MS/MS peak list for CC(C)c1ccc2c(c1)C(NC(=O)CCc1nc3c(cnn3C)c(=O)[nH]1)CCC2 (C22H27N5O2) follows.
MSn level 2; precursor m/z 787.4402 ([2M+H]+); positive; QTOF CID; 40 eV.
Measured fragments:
<masses>131.0860 173.1330 205.0724 222.0988 394.2250</masses>
<heights>2 100 67 29 37</heights>
